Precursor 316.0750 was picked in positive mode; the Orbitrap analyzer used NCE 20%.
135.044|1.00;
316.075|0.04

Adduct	[M+H]+
Formula	C15H13N3O3S
Precursor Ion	C15H14N3O3S+
Smiles	COc1ccccc1C(=O)Nc1nnc(Cc2cccs2)o1
